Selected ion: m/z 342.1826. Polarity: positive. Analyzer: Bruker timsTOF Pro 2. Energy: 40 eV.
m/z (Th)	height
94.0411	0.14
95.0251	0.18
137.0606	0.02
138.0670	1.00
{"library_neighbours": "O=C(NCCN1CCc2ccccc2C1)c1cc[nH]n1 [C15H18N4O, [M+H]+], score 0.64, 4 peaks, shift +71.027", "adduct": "[M+H]+", "neutral_mass": "341.1739", "formula": "C19H23N3O3", "precursor_ion": "C19H24N3O3+", "groups": "amide; methoxy; benzene ring; pyrazole", "smiles": "COc1ccc2c(c1)OCCN(C(=O)c1ccnn1C1CCCC1)C2"}
